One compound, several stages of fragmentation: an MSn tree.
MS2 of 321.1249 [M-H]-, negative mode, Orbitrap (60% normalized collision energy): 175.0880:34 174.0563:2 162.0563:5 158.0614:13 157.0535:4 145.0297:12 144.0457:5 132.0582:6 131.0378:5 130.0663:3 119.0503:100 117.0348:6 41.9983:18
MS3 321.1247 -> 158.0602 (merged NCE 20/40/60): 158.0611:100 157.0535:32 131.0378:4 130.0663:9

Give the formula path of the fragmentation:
C19H17N2O3- -(C9H9NO2)-> C10H8NO-
Q: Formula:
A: C19H18N2O3
Q: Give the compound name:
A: N-(p-Coumaroyl) Serotonin
Q: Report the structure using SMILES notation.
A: C(CNC(=O)C=Cc1ccc(O)cc1)c1c[nH]c2ccc(O)cc12
Q: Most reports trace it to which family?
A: Asteraceae
